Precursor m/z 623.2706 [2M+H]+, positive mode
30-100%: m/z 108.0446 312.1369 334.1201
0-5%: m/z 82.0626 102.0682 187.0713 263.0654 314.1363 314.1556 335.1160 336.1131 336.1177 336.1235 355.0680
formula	C14H21N3O3S
groups	amide, sulfonamide, piperidine
smiles	Cc1[nH]ccc1C(=O)NC1CCN(S(=O)(=O)C2CC2)CC1
instrument	Bruker timsTOF Pro 2
collision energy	20/40/60 eV combined
